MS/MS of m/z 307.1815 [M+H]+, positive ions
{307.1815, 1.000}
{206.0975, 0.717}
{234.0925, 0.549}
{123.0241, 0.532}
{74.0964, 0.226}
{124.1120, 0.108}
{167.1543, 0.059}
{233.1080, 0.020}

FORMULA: C17H23FN2O2
SMILES: CCCCNC(=O)C1CCN(C(=O)c2ccccc2F)CC1
NAME: N-butyl-1-(2-fluorobenzoyl)piperidine-4-carboxamide
INSTRUMENT: Orbitrap ID-X
COLLISION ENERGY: 20% (normalized)
